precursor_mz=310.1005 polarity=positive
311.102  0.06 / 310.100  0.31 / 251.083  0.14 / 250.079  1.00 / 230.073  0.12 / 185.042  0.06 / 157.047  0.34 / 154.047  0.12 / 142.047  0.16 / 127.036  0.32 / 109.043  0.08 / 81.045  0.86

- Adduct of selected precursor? [M+H]+
- Deduce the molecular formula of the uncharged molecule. C14H13F2N3O3
- Precursor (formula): C14H14F2N3O3+
- 2D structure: COC(=O)C(NC(=O)Cn1cccn1)c1cc(F)ccc1F
- Library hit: methyl 2-(2,5-difluorophenyl)-2-[2-(1H-pyrazol-1-yl)acetamido]acetate
- MS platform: Bruker timsTOF Pro 2
- Energy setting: 20/40/60 eV combined
- Collision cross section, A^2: 168.6
